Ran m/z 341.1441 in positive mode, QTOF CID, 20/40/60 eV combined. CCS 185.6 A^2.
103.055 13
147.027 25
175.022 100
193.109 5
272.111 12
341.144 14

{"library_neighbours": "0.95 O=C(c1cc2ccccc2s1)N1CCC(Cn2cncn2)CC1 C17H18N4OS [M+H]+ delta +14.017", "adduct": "[M+H]+", "formula": "C18H20N4OS", "fragments": "272.111 C16H18NOS+, 193.109 C9H13N4O+, 175.022 C10H7OS+, 147.027 C9H7S+", "groups": "amide; benzene ring; piperidine; thiophene", "smiles": "Cc1ccc2sc(C(=O)N3CCCC(Cn4cncn4)C3)cc2c1"}
